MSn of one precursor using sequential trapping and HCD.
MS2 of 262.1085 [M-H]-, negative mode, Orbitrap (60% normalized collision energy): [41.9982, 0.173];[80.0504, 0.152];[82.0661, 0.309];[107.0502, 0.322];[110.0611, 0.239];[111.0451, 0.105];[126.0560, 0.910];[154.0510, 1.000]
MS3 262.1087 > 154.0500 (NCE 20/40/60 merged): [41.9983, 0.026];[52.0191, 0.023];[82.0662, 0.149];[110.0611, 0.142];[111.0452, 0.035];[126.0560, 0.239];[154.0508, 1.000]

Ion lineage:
C14H16NO4- -(C7H8O)-> C7H8NO3-
Question: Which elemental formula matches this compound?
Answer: C14H17NO4
Question: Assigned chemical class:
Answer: Benzenoids / Benzene and substituted derivatives
Question: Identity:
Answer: (S)-1-N-Cbz-Pipecolinic acid
Question: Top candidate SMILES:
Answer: O=C(O)C1CCCCN1C(=O)OCc1ccccc1
